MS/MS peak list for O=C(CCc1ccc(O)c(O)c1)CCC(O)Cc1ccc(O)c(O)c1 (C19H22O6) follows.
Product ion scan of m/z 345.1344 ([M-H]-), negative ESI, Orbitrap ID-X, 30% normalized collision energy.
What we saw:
30-100%: 165.0555 179.0712. 5-30%: 109.0295 121.0296 223.0970 345.1319. 0-5%: 57.0345 205.0865.
